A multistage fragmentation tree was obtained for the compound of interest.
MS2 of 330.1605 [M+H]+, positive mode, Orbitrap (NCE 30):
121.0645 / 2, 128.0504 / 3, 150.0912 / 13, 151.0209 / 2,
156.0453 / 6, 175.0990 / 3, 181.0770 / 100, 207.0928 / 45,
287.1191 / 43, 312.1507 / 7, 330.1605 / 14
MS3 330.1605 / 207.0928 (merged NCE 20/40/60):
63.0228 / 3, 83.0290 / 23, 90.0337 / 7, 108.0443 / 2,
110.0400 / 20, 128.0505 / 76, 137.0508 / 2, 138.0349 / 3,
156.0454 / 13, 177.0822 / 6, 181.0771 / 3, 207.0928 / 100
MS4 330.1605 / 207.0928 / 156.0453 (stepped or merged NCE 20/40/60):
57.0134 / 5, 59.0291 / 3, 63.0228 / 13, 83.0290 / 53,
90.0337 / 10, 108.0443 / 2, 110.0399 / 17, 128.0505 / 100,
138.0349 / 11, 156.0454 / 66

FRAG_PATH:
C18H21FN3O2+, minus C7H9NO gives C11H12FN2O+, minus CH6FN gives C10H6NO+
{"formula": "C18H20FN3O2", "smiles": "COc1ccccc1N1CCN(C(=O)c2ccc(F)c(C)n2)CC1"}
